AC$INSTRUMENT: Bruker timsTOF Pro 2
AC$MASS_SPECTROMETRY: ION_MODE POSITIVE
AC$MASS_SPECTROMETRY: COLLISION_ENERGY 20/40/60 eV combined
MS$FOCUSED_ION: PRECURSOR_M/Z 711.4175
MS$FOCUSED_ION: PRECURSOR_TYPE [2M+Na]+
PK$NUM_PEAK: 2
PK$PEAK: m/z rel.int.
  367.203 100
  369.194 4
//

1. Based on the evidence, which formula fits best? C17H32N2O3S
2. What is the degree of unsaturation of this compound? 3
